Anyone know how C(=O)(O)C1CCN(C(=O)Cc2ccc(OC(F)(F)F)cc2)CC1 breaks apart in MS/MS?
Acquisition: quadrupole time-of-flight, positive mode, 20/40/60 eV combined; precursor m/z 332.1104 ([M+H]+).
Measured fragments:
INTENSE [>30%]:
130.087 [C6H12NO2+], 175.037 [C8H6F3O+], 332.111 [C15H17F3NO4+]
MODERATE [5-30%]:
84.081 [C5H10N+], 109.045, 112.076 [C6H10NO+]
FAINT [<5%]:
68.995 [CF3+], 94.066 [C6H8N+]
